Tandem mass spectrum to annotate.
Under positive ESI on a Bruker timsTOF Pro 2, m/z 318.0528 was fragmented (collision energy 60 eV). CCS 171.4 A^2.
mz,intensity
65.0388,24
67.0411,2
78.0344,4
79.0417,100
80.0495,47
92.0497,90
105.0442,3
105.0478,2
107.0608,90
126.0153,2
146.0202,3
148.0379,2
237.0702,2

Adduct [M+H]+ -> M = 318.0528 - 1.0073 = 317.0455 Da
Mass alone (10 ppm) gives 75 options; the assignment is C12H10F3N3O2S, error +3.0 ppm, RDBE 8.
Annotated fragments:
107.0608 C6H7N2+, loss of C6H4F3NO2S
92.0497 C6H6N+, loss of C6H5F3N2O2S
80.0495 C5H6N+, loss of C7H5F3N2O2S
79.0417 C5H5N+, loss of C7H6F3N2O2S
78.0344 C5H4N+, loss of C7H7F3N2O2S
Suggested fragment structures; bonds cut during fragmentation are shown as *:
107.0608 *NCc1cccnc1
92.0497 *Cc1cccnc1
80.0495 *c1cccnc1
79.0417 *c1cccnc1
Final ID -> O=S(=O)(NCc1cccnc1)c1ccc(C(F)(F)F)cn1 | C12H10F3N3O2S
